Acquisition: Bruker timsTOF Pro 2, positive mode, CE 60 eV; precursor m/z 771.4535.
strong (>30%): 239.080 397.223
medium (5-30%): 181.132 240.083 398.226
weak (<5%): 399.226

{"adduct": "[2M+Na]+", "formula": "C20H30N4O3", "fragments": "239.080 C12H12N2NaO2+, 181.132 C8H18N2NaO+", "smiles": "CC1(C)CN(C(=O)NCCN2CCc3ccccc3C2=O)CCN1CCO", "name": "4-(2-hydroxyethyl)-3,3-dimethyl-N-[2-(1-oxo-1,2,3,4-tetrahydroisoquinolin-2-yl)ethyl]piperazine-1-carboxamide"}
